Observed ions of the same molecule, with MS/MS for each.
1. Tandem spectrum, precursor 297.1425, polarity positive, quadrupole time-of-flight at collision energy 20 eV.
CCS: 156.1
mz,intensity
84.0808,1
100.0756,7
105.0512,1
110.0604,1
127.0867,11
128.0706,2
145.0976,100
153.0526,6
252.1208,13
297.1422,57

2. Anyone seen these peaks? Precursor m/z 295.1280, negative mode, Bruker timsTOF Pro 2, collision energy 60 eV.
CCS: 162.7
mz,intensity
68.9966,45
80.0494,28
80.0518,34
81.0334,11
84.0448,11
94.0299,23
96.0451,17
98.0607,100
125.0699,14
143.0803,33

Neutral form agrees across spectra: 296.1352 from 297.1425 as [M+H]+, 296.1353 from 295.1280 as [M-H]-.
Formula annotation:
C12H19F3N2O3
Identify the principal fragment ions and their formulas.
from the [M-H]- precursor, 98.0607 C5H8NO-, 96.0451 C5H6NO-, 94.0299 C5H4NO-, 80.0494 C5H6N-, 68.9966 CF3-
Annotated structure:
CC(C)(CC(=O)N1CCCC(O)(C(N)=O)C1)C(F)(F)F
What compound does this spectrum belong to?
3-hydroxy-1-(4,4,4-trifluoro-3,3-dimethylbutanoyl)piperidine-3-carboxamide
